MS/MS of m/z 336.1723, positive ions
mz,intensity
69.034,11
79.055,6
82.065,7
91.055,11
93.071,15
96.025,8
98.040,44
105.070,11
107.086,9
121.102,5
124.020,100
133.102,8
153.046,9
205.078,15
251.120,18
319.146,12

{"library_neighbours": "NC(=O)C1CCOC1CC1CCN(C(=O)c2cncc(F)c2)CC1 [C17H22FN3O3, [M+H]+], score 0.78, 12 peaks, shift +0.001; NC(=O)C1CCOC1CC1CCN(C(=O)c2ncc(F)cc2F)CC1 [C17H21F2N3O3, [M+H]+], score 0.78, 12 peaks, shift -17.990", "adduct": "[M+H]+", "formula": "C17H22FN3O3", "fragments": "319.146 C17H20FN2O3+, 251.120 C13H16FN2O2+, 205.078 C11H10FN2O+, 124.020 C6H3FNO+, 98.040 C5H5FN+", "name": "(2R,3R)-2-{[1-(3-fluoropyridine-4-carbonyl)piperidin-4-yl]methyl}oxolane-3-carboxamide", "smiles": "NC(=O)C1CCOC1CC1CCN(C(=O)c2ccncc2F)CC1", "instrument": "Bruker timsTOF Pro 2", "collision_energy": "40 eV", "ccs": "177.4"}
